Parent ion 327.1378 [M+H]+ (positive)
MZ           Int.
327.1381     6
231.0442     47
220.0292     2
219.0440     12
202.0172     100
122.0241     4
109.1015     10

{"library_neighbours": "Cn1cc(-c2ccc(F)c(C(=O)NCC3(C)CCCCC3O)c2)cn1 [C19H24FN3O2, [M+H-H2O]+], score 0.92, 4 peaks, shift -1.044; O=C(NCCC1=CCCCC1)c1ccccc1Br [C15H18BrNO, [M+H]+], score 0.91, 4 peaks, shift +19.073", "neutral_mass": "326.1300", "formula": "C15H22N2O4S", "rdbe": "6", "groups": "amide, sulfonamide, furan", "name": "N-[(1-cyclopropylcyclobutyl)methyl]-5-(methanesulfonamidomethyl)furan-2-carboxamide", "smiles": "CS(=O)(=O)NCc1ccc(C(=O)NCC2(C3CC3)CCC2)o1", "instrument": "Bruker timsTOF Pro 2", "collision_energy": "20 eV", "ccs": "175.0"}
